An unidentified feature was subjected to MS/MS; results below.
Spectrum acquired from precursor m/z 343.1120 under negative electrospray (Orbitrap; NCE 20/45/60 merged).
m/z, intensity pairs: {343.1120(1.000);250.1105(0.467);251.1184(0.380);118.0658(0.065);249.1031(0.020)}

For [M-H]- the neutral molecule weighs 343.1120 + 1.0073 = 344.1193.
Mass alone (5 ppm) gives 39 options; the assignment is C18H20N2O3S, error -0.5 ppm, RDBE 10.
What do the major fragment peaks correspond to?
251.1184 C16H15N2O-, loss of C2H4O2S
250.1105 C16H14N2O-, loss of C2H5O2S
118.0658 C8H8N-, loss of C10H11NO3S
Substructures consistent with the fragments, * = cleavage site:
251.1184 *Nc1ccc2c(c1)CN(C(=O)c1ccccc1)CC2
250.1105 *Nc1ccc2c(c1)CN(C(=O)c1ccccc1)CC2
Structure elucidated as CCS(=O)(=O)Nc1ccc2c(c1)CN(C(=O)c1ccccc1)CC2; its formula is C18H20N2O3S.
